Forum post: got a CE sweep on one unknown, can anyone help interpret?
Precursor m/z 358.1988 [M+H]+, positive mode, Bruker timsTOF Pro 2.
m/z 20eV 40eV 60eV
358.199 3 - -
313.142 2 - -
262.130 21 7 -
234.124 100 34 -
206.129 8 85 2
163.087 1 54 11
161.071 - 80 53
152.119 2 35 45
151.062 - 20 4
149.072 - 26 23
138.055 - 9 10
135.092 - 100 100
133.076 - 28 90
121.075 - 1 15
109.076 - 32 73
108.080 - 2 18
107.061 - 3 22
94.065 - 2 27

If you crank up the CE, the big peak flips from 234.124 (C12H16N3O2+) to 135.092 (C8H11N2+).
FRAGMENTS	262.130 C12H16N5O2+, 234.124 C12H16N3O2+, 206.129 C11H16N3O+, 163.087 C9H11N2O+, 161.071 C9H9N2O+, 152.119 C8H14N3+, 151.062 C6H7N4O+, 149.072 C8H9N2O+
FORMULA	C17H23N7O2
SMILES	C1C(=O)N(CC)C(c2cnn(C)c2C)C1C(=O)N1CCn2ncnc2C1
